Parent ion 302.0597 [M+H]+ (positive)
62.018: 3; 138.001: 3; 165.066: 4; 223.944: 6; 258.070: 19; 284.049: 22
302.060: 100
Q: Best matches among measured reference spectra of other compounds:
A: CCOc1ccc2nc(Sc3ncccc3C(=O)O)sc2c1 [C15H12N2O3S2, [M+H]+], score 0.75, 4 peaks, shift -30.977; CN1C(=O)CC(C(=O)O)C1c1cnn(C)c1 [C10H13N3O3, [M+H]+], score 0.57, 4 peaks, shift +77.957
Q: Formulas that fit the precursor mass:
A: C14H11N3O3S (+1.0 ppm), C8H17Cl2N5OS (-2.2 ppm), C9H12ClN7OS (+3.9 ppm), C19H8FNO2 (-4.9 ppm); 28 CHNOPSFCl formulas within 5 ppm
Q: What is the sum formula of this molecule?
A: C14H11N3O3S
Q: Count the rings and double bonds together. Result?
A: 11
Q: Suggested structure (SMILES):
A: COc1ccc2nc(Sc3ncccc3C(=O)O)[nH]c2c1
Q: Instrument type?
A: Orbitrap ID-X
Q: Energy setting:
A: 20% (normalized)
